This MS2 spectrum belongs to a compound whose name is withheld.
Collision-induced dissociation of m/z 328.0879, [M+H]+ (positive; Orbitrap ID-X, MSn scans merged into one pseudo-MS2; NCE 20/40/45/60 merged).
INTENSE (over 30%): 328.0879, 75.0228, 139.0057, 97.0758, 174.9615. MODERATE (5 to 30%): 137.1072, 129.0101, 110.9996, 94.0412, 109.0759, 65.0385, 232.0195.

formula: C14H18ClN3O2S
name: 4-chloro-N-[2-(3,5-dimethyl-1H-pyrazol-1-yl)-1-methylethyl]benzenesulfonamide
smiles: Cc1cc(C)n(CC(C)NS(=O)(=O)c2ccc(Cl)cc2)n1
